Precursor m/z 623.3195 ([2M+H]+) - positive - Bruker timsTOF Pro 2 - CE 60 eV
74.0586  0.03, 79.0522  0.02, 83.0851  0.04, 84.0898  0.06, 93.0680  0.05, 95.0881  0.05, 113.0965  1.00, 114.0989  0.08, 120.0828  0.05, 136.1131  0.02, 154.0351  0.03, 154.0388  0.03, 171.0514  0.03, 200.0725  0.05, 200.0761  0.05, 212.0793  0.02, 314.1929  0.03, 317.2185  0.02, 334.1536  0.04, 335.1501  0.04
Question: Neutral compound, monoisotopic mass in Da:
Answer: 311.1555
Question: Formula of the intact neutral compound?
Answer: C16H25NO3S
Question: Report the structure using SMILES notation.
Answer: CCS(=O)(=O)c1ccc(N(C)CCC2CCOCC2)cc1
